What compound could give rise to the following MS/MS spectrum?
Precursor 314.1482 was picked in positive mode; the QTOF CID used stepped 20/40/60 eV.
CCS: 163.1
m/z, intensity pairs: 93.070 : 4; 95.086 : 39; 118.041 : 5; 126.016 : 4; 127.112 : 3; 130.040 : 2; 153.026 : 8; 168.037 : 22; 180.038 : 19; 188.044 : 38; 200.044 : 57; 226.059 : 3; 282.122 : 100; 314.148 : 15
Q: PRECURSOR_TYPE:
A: [M+H]+
Q: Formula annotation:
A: C15H18F3N3O
Q: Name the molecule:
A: 2-[(2-methoxycycloheptyl)amino]-6-(trifluoromethyl)pyridine-3-carbonitrile
Q: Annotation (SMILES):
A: COC1CCCCCC1Nc1nc(C(F)(F)F)ccc1C#N
